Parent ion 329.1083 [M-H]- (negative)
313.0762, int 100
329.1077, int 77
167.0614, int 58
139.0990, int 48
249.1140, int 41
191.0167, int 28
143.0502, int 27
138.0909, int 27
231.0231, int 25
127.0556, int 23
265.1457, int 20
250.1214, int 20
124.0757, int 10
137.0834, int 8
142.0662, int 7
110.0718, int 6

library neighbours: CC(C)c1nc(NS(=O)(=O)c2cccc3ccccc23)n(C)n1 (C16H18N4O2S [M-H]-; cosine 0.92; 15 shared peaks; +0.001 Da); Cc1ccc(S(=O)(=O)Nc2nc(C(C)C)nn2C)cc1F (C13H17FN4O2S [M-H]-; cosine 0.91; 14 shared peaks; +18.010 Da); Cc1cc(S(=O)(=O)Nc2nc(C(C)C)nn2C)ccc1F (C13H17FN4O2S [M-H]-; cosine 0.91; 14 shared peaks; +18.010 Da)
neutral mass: 330.1150
formula: C16H18N4O2S
precursor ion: C16H17N4O2S-
fragments: 313.0762 C15H13N4O2S-; 191.0167 C10H7O2S-; 139.0990 C6H11N4-; 137.0834 C6H9N4-; 127.0556 C10H7-
smiles: CC(C)c1nc(NS(=O)(=O)c2ccc3ccccc3c2)n(C)n1
instrument: Bruker timsTOF Pro 2
collision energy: 40 eV
ccs: 179.1
